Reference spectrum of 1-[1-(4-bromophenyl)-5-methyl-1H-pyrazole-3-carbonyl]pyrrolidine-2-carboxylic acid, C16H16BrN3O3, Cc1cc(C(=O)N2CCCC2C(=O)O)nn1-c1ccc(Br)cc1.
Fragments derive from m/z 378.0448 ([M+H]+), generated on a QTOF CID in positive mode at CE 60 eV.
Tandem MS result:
Peak m/z     I(rel)
-------------------------
88.0320      18
115.0426     46
129.0579     16
143.0375     37
156.0687     19
183.0559     42
184.0639     100
